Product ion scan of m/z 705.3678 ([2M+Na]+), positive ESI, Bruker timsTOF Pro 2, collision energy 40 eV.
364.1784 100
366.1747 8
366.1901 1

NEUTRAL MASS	341.1885
FORMULA	C15H27N5O2S
